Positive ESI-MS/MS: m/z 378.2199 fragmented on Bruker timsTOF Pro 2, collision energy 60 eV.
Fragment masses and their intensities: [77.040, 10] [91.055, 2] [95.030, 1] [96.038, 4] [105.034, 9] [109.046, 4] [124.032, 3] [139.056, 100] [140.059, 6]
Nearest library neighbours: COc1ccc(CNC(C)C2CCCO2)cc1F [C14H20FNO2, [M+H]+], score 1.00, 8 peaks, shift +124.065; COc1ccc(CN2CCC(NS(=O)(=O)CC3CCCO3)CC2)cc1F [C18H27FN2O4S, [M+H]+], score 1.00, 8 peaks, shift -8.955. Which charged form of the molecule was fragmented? [M+H]+. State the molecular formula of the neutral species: C20H28FN3O3. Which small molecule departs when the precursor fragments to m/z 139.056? C12H21N3O2. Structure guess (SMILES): COc1ccc(CN2CCN(C(=O)C3CCN(C(C)=O)CC3)CC2)cc1F. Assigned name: 1-(4-{4-[(3-fluoro-4-methoxyphenyl)methyl]piperazine-1-carbonyl}piperidin-1-yl)ethan-1-one.
